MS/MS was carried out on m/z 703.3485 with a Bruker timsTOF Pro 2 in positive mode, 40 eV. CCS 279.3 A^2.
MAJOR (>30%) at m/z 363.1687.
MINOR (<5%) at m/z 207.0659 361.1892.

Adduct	[2M+Na]+
Formula	C20H24N2O3
Fragments	363.1687 C20H24N2NaO3+
